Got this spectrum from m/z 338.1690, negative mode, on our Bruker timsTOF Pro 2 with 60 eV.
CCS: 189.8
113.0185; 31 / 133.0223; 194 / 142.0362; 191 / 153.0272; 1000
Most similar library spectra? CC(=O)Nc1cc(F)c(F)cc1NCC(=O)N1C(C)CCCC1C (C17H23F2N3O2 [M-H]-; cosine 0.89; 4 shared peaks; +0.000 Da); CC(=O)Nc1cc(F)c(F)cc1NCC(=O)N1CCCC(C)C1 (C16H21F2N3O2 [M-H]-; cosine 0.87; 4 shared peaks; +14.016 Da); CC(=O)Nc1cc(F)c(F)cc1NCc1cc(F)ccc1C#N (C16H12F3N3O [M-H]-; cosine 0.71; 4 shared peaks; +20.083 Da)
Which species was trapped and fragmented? [M-H]-
Which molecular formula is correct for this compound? C17H23F2N3O2
SMILES: CC(=O)Nc1cc(F)c(F)cc1NCC(=O)NC1CCC(C)CC1
Which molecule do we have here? 2-[(2-acetamido-4,5-difluorophenyl)amino]-N-(4-methylcyclohexyl)acetamide
